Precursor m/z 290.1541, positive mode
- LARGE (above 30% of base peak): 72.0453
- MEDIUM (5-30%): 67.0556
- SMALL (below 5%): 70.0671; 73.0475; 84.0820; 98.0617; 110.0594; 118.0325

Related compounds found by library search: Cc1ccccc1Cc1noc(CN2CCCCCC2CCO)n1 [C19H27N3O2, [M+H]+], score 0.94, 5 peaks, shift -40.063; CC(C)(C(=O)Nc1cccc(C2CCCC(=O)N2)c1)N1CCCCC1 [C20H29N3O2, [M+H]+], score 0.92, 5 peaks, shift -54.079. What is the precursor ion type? [M+H]+. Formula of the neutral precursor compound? C12H23N3O3S. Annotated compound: N,N-dimethyl-4-(pyrrolidine-1-sulfonyl)piperidine-1-carboxamide. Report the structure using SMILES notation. N(C)(C)C(=O)N1CCC(S(=O)(=O)N2CCCC2)CC1. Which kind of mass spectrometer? Bruker timsTOF Pro 2. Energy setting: 60 eV.
